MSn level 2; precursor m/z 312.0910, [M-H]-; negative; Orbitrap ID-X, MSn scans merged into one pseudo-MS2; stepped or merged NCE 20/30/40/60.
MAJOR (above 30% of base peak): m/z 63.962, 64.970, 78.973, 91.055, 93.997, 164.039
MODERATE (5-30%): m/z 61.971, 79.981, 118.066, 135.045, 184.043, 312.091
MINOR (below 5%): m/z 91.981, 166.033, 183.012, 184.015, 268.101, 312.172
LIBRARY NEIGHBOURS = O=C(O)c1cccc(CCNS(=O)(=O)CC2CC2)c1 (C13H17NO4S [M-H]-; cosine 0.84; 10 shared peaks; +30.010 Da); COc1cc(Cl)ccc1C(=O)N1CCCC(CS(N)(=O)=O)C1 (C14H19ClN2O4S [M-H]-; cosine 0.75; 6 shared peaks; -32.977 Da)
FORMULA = C14H19NO5S
SMILES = OC(=O)c1ccc(CCNS(=O)(=O)CC2CCCO2)cc1
